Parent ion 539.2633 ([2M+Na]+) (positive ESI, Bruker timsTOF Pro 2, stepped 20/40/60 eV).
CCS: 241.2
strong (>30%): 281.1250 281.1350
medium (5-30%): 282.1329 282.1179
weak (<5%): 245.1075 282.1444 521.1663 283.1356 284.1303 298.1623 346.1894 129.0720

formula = C15H18N2O2
smiles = Cc1cc(=O)[nH]cc1C(=O)N1CC2CC=CCC2C1
name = 5-(2,3,3a,4,7,7a-hexahydro-1H-isoindole-2-carbonyl)-4-methyl-1,2-dihydropyridin-2-one
